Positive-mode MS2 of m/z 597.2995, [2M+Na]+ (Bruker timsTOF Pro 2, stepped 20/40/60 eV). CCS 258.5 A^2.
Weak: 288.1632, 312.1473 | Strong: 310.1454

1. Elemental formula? C14H25NO3S
2. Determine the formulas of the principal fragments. 310.1454 C14H25NNaO3S+
